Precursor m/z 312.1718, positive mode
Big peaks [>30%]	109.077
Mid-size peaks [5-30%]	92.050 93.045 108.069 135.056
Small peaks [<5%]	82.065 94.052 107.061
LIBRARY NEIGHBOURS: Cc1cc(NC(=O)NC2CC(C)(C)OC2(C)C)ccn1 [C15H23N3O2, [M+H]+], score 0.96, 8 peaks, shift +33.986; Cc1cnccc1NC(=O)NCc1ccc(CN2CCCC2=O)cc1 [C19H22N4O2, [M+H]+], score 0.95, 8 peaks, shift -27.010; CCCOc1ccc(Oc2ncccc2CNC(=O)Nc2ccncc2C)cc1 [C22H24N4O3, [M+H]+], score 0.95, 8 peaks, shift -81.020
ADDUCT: [M+H-CH3OH]+
FORMULA: C19H25N3O3
FRAGMENTS: 135.056 C7H7N2O+, 109.077 C6H9N2+, 92.050 C6H6N+
SMILES: COc1cccc(CN(C)C(=O)NCc2ccc(OCCC)nc2)c1
INSTRUMENT: Bruker timsTOF Pro 2
COLLISION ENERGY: 60 eV
CCS: 180.8
